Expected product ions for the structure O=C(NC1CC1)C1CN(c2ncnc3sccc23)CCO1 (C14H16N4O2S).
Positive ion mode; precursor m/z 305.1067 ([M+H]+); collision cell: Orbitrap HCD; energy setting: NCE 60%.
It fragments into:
strong (>30%): 151.032 164.027 [C7H6N3S+] 178.043 [C8H8N3S+] 192.059 [C9H10N3S+] 220.054 [C10H10N3OS+]
medium (5-30%): 44.049 [C2H6N+] 68.049 [C4H6N+] 135.001 [C6H3N2S+] 137.017 [C6H5N2S+] 176.027 [C8H6N3S+] 177.011 [C8H5N2OS+] 192.022 [C8H6N3OS+]
